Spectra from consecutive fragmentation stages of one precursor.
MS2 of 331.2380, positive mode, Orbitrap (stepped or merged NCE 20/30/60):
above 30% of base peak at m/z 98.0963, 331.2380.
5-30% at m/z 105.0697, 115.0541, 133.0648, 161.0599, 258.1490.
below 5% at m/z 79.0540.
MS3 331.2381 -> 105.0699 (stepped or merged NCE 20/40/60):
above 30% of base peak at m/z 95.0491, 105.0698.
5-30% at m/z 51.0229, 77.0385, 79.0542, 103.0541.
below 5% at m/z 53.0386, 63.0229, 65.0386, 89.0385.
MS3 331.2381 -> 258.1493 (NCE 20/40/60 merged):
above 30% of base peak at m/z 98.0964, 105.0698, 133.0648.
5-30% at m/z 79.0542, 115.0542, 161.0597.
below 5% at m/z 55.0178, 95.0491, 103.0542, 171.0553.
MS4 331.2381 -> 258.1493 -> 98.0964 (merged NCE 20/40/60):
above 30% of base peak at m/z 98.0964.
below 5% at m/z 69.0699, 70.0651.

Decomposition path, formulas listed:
C20H31N2O2+ -(C12H22N2O2)-> C8H9+
C20H31N2O2+ -(C4H11N)-> C16H20NO2+ -(C10H8O2)-> C6H12N+
1. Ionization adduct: [M+H]+
2. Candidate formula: C20H30N2O2
3. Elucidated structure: CCN(CC)CC1CCN(C(=O)C2CC2c2cccc(O)c2)CC1
4. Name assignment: rac-3-[(1R,2R)-2-{4-[(diethylamino)methyl]piperidine-1-carbonyl}cyclopropyl]phenol
